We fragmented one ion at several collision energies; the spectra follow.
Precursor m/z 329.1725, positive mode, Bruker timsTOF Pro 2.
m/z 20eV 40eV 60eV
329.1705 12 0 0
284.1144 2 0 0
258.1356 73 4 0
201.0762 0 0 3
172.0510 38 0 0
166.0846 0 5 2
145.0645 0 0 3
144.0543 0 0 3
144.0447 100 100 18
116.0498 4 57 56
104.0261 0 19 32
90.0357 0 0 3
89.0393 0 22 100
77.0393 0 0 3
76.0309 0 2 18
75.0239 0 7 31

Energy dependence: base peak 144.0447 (C9H6NO+) at low CE -> 89.0393 (C7H5+) at high CE.
adduct: [M+H]+
fragments: 258.1356 C13H16N5O+; 172.0510 C9H6N3O+; 144.0447 C9H6NO+; 116.0498 C8H6N+; 89.0393 C7H5+; 76.0309 C6H4+; 75.0239 C6H3+
formula: C16H20N6O2
smiles: CCNC(=O)N1CCN(C(=O)c2ccc(-n3ccnn3)cc2)CC1
